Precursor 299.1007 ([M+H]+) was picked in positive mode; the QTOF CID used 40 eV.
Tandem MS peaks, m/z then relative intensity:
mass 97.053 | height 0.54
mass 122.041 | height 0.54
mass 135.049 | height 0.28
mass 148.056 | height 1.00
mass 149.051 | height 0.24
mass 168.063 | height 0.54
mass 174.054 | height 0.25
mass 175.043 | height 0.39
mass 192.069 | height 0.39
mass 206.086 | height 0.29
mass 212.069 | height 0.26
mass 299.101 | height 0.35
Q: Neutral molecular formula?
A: C14H13F3N2O2
Q: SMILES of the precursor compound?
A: c1(N(CC(F)F)C(=O)c2oc(C)nc2C)ccc(F)cc1
